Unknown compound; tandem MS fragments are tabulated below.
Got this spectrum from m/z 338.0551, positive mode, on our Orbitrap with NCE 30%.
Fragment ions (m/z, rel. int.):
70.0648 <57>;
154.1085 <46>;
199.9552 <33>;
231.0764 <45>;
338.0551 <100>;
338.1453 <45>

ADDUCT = [M+Na]+
FORMULA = C13H12F3N3OS
SMILES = Cc1cc(C(F)(F)F)nc(CCNC(=O)c2ccsc2)n1
